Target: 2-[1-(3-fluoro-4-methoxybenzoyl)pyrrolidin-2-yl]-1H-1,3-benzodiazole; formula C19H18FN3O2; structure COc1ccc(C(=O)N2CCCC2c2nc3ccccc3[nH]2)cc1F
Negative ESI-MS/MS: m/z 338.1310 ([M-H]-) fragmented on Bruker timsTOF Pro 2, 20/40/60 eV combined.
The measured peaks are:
110.0177 ... 0.03
130.0545 ... 0.07
131.0620 ... 0.08 C8H7N2-
156.0695 ... 0.06 C10H8N2-
157.0777 ... 0.89
167.0618 ... 0.06 C11H7N2-
168.0468 ... 0.05 C8H7FNO2-
169.0775 ... 0.22 C11H9N2-
338.1314 ... 1.00 C19H17FN3O2-
CCS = 181.3
